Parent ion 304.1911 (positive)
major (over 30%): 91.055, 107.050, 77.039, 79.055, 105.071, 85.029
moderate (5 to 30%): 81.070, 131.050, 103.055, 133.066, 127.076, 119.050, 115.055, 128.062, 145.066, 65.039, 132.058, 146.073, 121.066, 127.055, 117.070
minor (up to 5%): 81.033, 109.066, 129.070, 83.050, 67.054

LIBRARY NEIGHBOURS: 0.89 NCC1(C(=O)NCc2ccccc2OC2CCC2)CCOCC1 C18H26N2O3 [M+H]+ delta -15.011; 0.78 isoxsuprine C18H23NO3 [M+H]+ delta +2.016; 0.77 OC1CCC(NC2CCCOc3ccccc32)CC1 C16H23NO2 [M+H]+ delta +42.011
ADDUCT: [M+H]+
NEUTRAL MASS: 303.1834
CANDIDATE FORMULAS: C18H25NO3 (+1.3 ppm), C8H23F2N7O3 (+2.6 ppm), C13H26ClN5O (+4.1 ppm), C13H25F4NO2 (+5.5 ppm), C16H24F3NO (+9.3 ppm); 12 CHNOPSFCl formulas within 10 ppm
FORMULA: C18H25NO3
SMILES: O=C(CCC1CCCO1)NCc1ccccc1OCC1CC1
NAME: N-{[2-(cyclopropylmethoxy)phenyl]methyl}-3-(oxolan-2-yl)propanamide
INSTRUMENT: Bruker timsTOF Pro 2
COLLISION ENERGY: 60 eV
CCS: 176.8
